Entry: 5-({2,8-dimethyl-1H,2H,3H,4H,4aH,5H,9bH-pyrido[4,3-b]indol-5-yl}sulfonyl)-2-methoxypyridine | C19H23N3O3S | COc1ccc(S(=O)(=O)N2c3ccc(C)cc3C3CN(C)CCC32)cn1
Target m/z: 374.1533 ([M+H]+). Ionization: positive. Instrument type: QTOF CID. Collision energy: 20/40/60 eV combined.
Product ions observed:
Large (>30%): m/z 202.1472 [C13H18N2+], 374.1539 [C19H24N3O3S+]
Medium (5-30%): m/z 133.0887 [C9H11N+], 144.0811 [C10H10N+], 158.0970 [C11H12N+], 159.1037, 172.1132 [C12H14N+], 187.1234 [C12H15N2+]
Small (<5%): m/z 82.0653 [C5H8N+], 131.0727 [C9H9N+], 132.0816 [C9H10N+], 143.0735 [C10H9N+], 146.0973 [C10H12N+], 171.1046 [C12H13N+], 201.1385 [C13H17N2+]
